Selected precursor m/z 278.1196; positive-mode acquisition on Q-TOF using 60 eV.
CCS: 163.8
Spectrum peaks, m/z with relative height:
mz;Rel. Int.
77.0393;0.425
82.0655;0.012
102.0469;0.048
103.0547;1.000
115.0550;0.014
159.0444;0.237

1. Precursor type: [M+H]+
2. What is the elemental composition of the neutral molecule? C15H16FNO3
3. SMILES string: Cc1ccc2oc(C(=O)N3CC(F)CC3CO)cc2c1
